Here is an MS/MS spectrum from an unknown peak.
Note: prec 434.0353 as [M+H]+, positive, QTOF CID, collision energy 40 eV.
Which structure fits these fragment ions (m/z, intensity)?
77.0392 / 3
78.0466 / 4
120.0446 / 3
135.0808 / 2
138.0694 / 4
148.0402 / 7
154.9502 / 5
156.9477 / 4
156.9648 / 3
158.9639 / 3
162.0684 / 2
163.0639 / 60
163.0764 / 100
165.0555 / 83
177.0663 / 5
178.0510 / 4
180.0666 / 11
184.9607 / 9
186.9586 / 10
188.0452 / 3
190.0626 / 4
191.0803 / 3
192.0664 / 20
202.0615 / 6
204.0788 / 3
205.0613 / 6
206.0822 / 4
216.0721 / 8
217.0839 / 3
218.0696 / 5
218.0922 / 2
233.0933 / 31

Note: [M+H]+ assumed; M = 434.0353 - 1.0073 = 433.0280 Da.
Elemental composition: C18H16BrN3O5, +1.6 ppm, RDBE 12.
Fragment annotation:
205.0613 C10H9N2O3+, loss of C8H8BrNO2
202.0615 C10H8N3O2+, loss of C8H9BrO3
184.9607 C7H6BrO+, loss of C11H11N3O4
177.0663 C9H9N2O2+, loss of C9H8BrNO3
154.9502 C6H4Br+, loss of C12H13N3O5
148.0402 C8H6NO2+, loss of C10H11BrN2O3
138.0694 C8H10O2+, loss of C10H7BrN3O3
Record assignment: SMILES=n1onc(-c2ccc(OC)c(OC)c2)c1NC(=O)COc1ccc(Br)cc1; formula=C18H16BrN3O5
